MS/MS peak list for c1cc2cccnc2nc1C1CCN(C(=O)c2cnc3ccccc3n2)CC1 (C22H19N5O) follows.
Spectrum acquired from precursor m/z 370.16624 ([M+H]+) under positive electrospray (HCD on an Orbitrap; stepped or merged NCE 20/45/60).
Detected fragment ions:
peaks:
- [129.04477, 12, "C8H5N2+"]
- [131.06038, 9, "C8H7N2+"]
- [132.06819, 2]
- [147.05529, 33]
- [168.06834, 4, "C11H8N2+"]
- [169.07614, 8, "C11H9N2+"]
- [171.09181, 6, "C11H11N2+"]
- [181.07629, 3, "C12H9N2+"]
- [182.08401, 4, "C12H10N2+"]
- [183.09182, 8, "C12H11N2+"]
- [195.09182, 5, "C13H11N2+"]
- [197.10743, 30, "C13H13N2+"]
- [212.11840, 4, "C13H14N3+"]
- [370.16580, 100, "C22H20N5O+"]
